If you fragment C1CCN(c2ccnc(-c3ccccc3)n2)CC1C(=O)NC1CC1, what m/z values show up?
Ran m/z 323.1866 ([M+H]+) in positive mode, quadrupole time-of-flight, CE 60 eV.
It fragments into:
104.050   42 "C7H6N+"
155.061   84 "C10H7N2+"
156.069   100 "C10H8N2+"
184.087   78 "C11H10N3+"
196.087   31 "C12H10N3+"
198.103   31 "C12H12N3+"
210.103   58 "C13H12N3+"
238.134   51 "C15H16N3+"
Ion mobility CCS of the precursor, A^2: 182.1
